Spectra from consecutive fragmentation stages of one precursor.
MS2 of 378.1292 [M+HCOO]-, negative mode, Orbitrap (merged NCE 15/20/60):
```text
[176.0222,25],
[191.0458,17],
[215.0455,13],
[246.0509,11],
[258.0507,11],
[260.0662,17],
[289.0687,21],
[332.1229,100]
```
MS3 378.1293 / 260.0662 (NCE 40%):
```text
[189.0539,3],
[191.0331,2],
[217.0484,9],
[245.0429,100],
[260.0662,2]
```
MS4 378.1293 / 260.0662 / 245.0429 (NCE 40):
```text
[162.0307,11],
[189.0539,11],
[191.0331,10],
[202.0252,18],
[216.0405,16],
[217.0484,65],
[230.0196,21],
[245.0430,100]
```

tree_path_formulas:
C17H20N3O7-, minus C5H10O3 gives C12H10N3O4-, minus CH3 gives C11H7N3O4-
Formula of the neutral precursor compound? C16H19N3O5. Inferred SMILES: C1=C(OC)C=COc2nc3n(c(=O)c21)C(C)C(=O)NC3(O)C(C)C.
